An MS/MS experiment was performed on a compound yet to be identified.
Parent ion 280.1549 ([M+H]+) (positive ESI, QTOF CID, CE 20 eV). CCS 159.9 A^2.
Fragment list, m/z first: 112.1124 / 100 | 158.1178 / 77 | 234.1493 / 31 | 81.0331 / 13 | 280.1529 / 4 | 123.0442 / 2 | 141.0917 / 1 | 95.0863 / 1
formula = C15H21NO4
smiles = O=C(CCc1ccco1)NC1(C(=O)O)CCCCCC1
